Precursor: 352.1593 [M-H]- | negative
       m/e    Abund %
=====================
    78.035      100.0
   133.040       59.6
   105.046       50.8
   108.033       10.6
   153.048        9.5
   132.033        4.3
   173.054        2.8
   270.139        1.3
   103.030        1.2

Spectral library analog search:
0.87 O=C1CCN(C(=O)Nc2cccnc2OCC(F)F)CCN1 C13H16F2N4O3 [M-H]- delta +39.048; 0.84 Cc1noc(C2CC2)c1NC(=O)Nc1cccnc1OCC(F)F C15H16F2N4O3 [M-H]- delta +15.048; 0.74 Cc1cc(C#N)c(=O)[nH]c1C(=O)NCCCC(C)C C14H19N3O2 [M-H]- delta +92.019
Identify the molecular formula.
C16H21F2N5O2
Precursor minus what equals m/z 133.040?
C9H15F2N3O
Give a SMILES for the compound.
FC(F)COc1ncccc1NC(=O)NCCc1c(C)nn(C)c1C
MS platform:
Bruker timsTOF Pro 2
Which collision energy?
40 eV
CCS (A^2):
183.7
